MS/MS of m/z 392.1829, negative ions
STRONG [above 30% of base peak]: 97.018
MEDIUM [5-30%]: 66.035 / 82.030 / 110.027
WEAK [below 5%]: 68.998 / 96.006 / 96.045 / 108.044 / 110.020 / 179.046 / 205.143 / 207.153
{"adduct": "[M+HCOO]-", "candidate_formulas": "C18H25N3O4 (+0.5 ppm), C18H31ClFNS (-0.8 ppm), C9H24F3N9S (+5.6 ppm), C16H22FN7O (-6.6 ppm); 35 CHNOPSFCl formulas within 10 ppm", "formula": "C18H25N3O4", "fragments": "108.044 C6H6NO-; 97.018 C4H3NO2-; 96.045 C5H6NO-; 82.030 C4H4NO-; 66.035 C4H4N-", "rdbe": "8", "smiles": "NC(=O)c1ccc(C(=O)NCC2(O)CN(CC3CCC4CC4C3)C2)o1", "instrument": "Bruker timsTOF Pro 2", "collision_energy": "60 eV", "ccs": "201.5"}
